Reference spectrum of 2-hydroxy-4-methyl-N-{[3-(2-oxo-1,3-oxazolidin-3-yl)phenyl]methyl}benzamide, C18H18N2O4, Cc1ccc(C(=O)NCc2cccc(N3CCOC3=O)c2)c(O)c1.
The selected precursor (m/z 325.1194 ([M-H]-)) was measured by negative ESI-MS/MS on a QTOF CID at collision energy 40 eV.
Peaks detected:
92.0270=2
106.0421=6
107.0500=100
132.0450=3
135.0449=9
145.0760=3
150.0559=3
162.0555=2
261.1041=4
263.1188=5
281.1291=25
325.1188=19
CCS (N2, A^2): 240.1
